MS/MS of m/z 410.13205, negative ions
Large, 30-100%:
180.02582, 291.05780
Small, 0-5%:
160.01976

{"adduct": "[M-H]-", "neutral_mass": "411.1394", "candidate_formulas": "C22H19F2N3O3 (-0.3 ppm), C10H22F4N7O4P (-3.3 ppm), C19H26ClF4NS (-4.2 ppm); 81 CHNOPSFCl formulas within 5 ppm", "formula": "C22H19F2N3O3", "groups": "amide, lactam, benzene ring, aryl fluoride", "smiles": "c1(N2CC(C(=O)NCc3cc(-c4ccc(F)cc4F)on3)CC2=O)ccc(C)cc1", "instrument": "Orbitrap ID-X", "collision_energy": "NCE 20"}
